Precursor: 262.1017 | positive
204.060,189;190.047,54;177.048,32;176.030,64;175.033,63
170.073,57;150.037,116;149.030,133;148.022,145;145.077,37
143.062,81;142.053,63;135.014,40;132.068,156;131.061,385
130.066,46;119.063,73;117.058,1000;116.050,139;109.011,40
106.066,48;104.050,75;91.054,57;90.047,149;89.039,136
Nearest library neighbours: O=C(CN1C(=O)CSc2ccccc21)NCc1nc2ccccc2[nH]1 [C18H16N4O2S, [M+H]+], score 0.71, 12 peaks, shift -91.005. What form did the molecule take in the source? [M+H]+. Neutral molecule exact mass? 261.0936. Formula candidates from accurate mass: C8H10F3N7 (-2.1 ppm), C13H15N3OS (+3.2 ppm), C7H17F2N3O3S (-5.5 ppm), C7H15ClF3N5 (-9.1 ppm), C10H19N3OS2 (-9.7 ppm); 24 CHNOPSFCl formulas within 10 ppm. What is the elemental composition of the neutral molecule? C13H15N3OS. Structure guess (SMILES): Cc1ncccc1-c1csc(N2CCOCC2)n1. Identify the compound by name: 4-[4-(2-methylpyridin-3-yl)-1,3-thiazol-2-yl]morpholine. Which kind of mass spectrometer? Bruker timsTOF Pro 2. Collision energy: 60 eV. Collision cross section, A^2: 160.8.
